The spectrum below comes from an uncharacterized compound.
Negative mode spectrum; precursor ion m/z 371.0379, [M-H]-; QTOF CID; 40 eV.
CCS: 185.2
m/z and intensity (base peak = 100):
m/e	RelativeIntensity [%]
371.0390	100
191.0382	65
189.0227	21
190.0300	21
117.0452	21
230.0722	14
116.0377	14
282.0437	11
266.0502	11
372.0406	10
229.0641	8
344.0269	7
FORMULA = C17H13ClN4O2S
SMILES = Cc1c(S(=O)(=O)Nc2ccccc2C#N)cnn1-c1ccccc1Cl
